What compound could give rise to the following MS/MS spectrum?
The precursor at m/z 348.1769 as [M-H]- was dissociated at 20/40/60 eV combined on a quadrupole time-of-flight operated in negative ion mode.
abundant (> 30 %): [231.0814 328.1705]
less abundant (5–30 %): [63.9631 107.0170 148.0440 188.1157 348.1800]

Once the [M-H]- adduct is accounted for, M = 348.1769 + 1.0073 = 349.1842 Da.
Only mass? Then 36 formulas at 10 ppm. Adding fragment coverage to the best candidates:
C15H26ClF2N5 -0.9 ppm, 94%
C15H28FN3O3S +1.8 ppm, 100%
C16H21F2N7 +4.4 ppm, 94%
The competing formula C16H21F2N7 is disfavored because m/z 63.9631, explained by C15H28FN3O3S as O2S-, is not a subformula ion of it.
Most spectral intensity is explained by C15H28FN3O3S; it sits at +1.8 ppm with RDBE 3.
Explaining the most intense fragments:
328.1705 C15H26N3O3S-, loss of hydrogen fluoride (FH)
231.0814 C9H15N2O3S-, loss of C6H12FN
148.0440 C5H10NO2S-, loss of C10H17FN2O
107.0170 C3H7O2S-, loss of C12H20FN3O
63.9631 O2S-, loss of C15H27FN3O
Output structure C1CCC(C)(F)CN1C(=O)NC1CCN(S(=O)(=O)CCC)CC1, formula C15H28FN3O3S.
